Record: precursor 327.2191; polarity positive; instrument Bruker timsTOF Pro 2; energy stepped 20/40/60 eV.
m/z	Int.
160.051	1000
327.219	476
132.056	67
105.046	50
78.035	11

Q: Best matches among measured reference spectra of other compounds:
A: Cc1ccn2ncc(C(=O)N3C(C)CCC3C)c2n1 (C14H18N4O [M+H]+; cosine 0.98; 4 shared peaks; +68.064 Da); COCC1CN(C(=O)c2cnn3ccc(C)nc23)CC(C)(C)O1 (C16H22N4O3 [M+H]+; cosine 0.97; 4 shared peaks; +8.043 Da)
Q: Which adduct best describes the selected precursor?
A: [M+H]+
Q: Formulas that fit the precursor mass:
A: C17H31N2O2P (-1.5 ppm), C19H26N4O (+3.6 ppm), C14H32FN2O3P (-5.0 ppm), C11H30N6O3S (+5.6 ppm), C12H23FN10 (+8.3 ppm); 18 CHNOPSFCl formulas within 10 ppm
Q: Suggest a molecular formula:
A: C19H26N4O
Q: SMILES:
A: Cc1ccn2ncc(C(=O)N3CCCC4(CCCCC4)CC3)c2n1
Q: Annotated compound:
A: 9-{5-methylpyrazolo[1,5-a]pyrimidine-3-carbonyl}-9-azaspiro[5.6]dodecane
